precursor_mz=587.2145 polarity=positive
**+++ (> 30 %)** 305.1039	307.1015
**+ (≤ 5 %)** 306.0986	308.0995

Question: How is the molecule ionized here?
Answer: [2M+Na]+
Question: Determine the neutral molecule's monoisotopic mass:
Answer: 282.1135
Question: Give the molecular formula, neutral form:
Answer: C14H19ClN2O2
Question: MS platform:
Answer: Bruker timsTOF Pro 2
Question: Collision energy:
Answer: 20 eV
Question: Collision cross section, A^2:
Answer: 233.3
